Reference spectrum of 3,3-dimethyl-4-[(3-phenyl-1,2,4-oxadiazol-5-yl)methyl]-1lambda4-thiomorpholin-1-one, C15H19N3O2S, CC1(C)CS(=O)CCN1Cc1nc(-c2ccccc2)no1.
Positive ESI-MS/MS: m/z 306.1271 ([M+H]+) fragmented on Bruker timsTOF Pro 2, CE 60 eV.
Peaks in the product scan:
[77.006,0.23] [C2H5OS+]  [77.039,0.56] [C6H5+]  [102.037,1.00] [C4H8NS+]  [104.017,0.49] [C3H6NOS+]  [104.050,0.13]  [105.024,0.24] [C3H7NOS+]  [119.061,0.35] [C7H7N2+]  [131.061,0.60] [C8H7N2+]
